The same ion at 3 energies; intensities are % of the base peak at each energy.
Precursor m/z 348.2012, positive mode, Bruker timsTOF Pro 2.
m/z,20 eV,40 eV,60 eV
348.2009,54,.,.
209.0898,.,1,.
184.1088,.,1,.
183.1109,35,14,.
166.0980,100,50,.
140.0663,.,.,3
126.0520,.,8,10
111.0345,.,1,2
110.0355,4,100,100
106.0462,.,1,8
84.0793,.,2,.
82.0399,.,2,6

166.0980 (C8H12N3O+) rules the low-energy spectrum, and 110.0355 (C4H4N3O+) rules the high-energy one.
{"adduct": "[M+H]+", "formula": "C15H24F3N5O", "smiles": "CC(C)Cn1cc(NC(=O)N2CCN(CC(F)(F)F)C(C)C2)cn1"}
